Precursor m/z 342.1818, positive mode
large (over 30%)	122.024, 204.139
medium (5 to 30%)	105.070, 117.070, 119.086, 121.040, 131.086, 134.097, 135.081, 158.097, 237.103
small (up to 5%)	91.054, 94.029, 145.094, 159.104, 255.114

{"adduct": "[M+H]+", "candidate_formulas": "C12H29ClN5O2P (-0.6 ppm), C19H23N3O3 (+1.7 ppm), C17H28NO4P (-3.1 ppm), C14H24ClN7O (+4.2 ppm), C13H24N7O2P (+4.7 ppm); 40 CHNOPSFCl formulas within 10 ppm", "formula": "C19H23N3O3", "fragments": "237.103 C15H13N2O+; 204.139 C13H18NO+; 158.097 C11H12N+; 134.097 C9H12N+; 122.024 C6H4NO2+; 121.040 C6H5N2O+; 119.086 C9H11+; 117.070 C9H9+", "diagnostic_ions": "91.054 = benzyl/tropylium", "smiles": "Cc1ccc(C(CN2CCOCC2)NC(=O)c2cccnc2O)cc1", "instrument": "Bruker timsTOF Pro 2", "collision_energy": "40 eV", "ccs": "183.9"}
